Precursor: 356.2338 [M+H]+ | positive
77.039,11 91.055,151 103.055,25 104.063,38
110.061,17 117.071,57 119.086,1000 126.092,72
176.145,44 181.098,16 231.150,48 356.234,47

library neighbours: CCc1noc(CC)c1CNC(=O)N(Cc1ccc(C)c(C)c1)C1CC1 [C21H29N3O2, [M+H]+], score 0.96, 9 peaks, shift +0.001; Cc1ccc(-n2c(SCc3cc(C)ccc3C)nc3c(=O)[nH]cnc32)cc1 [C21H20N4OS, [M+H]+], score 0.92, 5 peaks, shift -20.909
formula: C21H29N3O2
smiles: CCc1ccc(CN(C(=O)NCc2c(CC)noc2CC)C2CC2)cc1
instrument: Bruker timsTOF Pro 2
collision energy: stepped 20/40/60 eV
ccs: 188.1
